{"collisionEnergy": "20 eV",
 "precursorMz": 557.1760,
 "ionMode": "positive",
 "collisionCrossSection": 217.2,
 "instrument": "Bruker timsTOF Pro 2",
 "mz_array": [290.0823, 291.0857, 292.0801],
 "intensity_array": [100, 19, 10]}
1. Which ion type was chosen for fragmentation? [2M+Na]+
2. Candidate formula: C13H17NO3S
